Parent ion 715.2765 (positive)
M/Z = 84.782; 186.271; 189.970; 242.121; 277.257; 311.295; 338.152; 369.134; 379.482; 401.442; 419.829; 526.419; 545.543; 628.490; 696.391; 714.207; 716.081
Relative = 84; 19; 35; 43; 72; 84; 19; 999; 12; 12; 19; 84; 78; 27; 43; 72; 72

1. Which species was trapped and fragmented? [2M+Na]+
2. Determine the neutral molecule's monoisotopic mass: 346.1441
3. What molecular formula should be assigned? C17H19FN4O3
4. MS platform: Bruker timsTOF Pro 2
5. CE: 60 eV
6. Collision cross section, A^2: 294.9
